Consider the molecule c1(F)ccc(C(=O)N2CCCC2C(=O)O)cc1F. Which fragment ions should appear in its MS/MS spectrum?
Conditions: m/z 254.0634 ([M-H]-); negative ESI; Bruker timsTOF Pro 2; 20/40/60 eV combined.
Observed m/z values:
m/z: 73.008 | I: 11
m/z: 93.015 | I: 34
m/z: 96.045 | I: 13
m/z: 113.021 | I: 100
m/z: 141.016 | I: 8
m/z: 180.027 | I: 11
m/z: 180.063 | I: 3
m/z: 182.042 | I: 35
m/z: 190.067 | I: 2
m/z: 208.058 | I: 14
m/z: 210.074 | I: 34
m/z: 254.063 | I: 29
